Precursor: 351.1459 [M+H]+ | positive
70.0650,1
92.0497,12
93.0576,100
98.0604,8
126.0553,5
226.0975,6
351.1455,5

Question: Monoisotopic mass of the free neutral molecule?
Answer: 350.1379
Question: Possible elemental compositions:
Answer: C10H20FN8O3P (+1.8 ppm), C19H18N4O3 (+2.1 ppm), C9H24F2N6O2S2 (+4.6 ppm), C9H19ClF4N8 (+8.3 ppm), C8H24ClFN8O2S (-8.4 ppm); 74 CHNOPSFCl formulas within 10 ppm
Question: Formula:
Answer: C19H18N4O3
Question: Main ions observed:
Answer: 226.0975 C13H12N3O+, 98.0604 C5H8NO+, 93.0576 C6H7N+, 92.0497 C6H6N+
Question: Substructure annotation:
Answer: lactam, benzene ring, pyridine
Question: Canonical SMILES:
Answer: O=C1CC(c2nc(-c3cccc(OCc4cccnc4)c3)no2)CCN1
Question: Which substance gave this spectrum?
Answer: 4-(3-{3-[(pyridin-3-yl)methoxy]phenyl}-1,2,4-oxadiazol-5-yl)piperidin-2-one
Question: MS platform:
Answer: Bruker timsTOF Pro 2
Question: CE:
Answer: 40 eV
Question: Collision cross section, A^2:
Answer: 176.6
